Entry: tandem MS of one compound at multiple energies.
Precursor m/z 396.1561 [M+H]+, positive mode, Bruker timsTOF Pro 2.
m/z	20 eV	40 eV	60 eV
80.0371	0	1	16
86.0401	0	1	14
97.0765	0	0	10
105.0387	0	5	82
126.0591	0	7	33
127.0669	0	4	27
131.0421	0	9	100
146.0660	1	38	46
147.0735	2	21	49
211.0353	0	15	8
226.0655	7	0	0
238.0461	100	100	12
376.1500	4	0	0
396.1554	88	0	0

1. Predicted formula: C19H23F2N3O2S
2. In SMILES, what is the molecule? Cc1cc(C)cc(C2=CCN(S(=O)(=O)c3c(C(F)F)c(C)nn3C)CC2)c1
